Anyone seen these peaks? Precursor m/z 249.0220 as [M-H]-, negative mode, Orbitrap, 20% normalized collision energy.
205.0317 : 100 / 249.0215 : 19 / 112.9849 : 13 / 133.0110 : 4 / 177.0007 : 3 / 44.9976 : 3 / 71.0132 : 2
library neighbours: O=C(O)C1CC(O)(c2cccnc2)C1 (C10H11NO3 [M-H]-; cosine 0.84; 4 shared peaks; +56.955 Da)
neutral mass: 250.0300
candidate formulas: C5H5ClF2N8 (-0.4 ppm), C7H10F4O3S (+2.4 ppm), C13H11FS2 (+2.6 ppm), C12H10O4S (-2.8 ppm); 14 CHNOPSFCl formulas within 5 ppm
formula: C12H10O4S
smiles: c1c(C(=O)O)ccc2cc(C(=O)OCC)sc12
name: BENZO[B]THIOPHENE-2,6-DICARBOXYLIC ACID 2-ETHYL ESTER
